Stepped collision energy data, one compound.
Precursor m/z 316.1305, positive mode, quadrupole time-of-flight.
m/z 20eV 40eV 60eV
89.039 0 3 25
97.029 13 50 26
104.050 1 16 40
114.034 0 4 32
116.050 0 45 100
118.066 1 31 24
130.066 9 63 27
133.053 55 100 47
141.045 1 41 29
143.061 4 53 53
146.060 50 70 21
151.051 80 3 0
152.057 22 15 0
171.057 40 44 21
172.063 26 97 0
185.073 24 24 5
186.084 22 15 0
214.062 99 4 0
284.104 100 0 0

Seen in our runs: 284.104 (C15H14N3O3+) tops the low-energy scan, 116.050 (C8H6N+) tops the high-energy scan.
adduct	[M+H]+
fragments	284.104 C15H14N3O3+, 214.062 C11H8N3O2+, 151.051 C7H7N2O2+, 146.060 C9H8NO+, 133.053 C8H7NO+, 130.066 C9H8N+, 118.066 C8H8N+, 116.050 C8H6N+
formula	C16H17N3O4
smiles	COC1(c2nnc(COc3ccc4[nH]ccc4c3)o2)CCOC1
name	5-{[5-(3-methoxyoxolan-3-yl)-1,3,4-oxadiazol-2-yl]methoxy}-1H-indole
